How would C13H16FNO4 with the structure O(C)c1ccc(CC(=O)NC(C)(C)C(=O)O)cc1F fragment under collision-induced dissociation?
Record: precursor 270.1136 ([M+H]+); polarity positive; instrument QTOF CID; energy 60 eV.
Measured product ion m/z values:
{"mz": [77.0392,83.0296,91.0552,95.0301,96.0375,105.0341,109.0455,124.0329,139.0562], "relInt": [47.5,6.0,7.4,5.7,56.1,21.7,19.2,16.8,100.0], "ann": ["","C5H4F+","","C6H4F+","C6H5F+","","C7H6F+","C7H5FO+","C8H8FO+"]}
